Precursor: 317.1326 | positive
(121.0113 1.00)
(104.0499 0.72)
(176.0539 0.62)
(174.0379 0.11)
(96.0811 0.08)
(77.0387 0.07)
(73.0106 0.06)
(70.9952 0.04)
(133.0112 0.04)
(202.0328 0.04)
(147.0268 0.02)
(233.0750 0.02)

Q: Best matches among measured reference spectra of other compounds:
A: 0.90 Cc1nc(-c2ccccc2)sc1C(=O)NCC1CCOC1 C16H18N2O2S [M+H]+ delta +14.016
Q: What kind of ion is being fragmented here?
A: [M+H]+
Q: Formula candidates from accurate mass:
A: C15H14F2N6 (+1.7 ppm), C17H20N2O2S (+2.5 ppm), C14H18F6O (-2.7 ppm), C16H25ClO2S (-3.3 ppm); 53 CHNOPSFCl formulas within 10 ppm
Q: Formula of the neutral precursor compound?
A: C17H20N2O2S
Q: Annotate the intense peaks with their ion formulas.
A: 176.0539 C10H10NS+, 174.0379 C10H8NS+, 104.0499 C7H6N+
Q: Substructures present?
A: amide, alcohol, benzene ring, thiazole
Q: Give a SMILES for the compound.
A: Cc1nc(-c2ccccc2)sc1C(=O)N(C)C1CCCC1O
Q: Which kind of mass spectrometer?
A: Bruker timsTOF Pro 2
Q: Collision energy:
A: 60 eV
Q: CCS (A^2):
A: 177.3
